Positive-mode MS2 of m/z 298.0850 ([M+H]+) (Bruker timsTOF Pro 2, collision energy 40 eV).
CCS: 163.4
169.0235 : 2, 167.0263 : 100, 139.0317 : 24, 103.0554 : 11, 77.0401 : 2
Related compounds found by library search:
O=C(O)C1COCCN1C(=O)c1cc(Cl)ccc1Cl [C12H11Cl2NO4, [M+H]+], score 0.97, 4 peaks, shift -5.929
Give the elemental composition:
C14H16ClNO4
Lost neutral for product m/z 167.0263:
C5H9NO3
Which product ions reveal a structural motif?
77.0401 = phenyl
Translate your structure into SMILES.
Cc1cc(Cl)c(C(=O)N2CCOC(C(=O)O)C2)cc1C
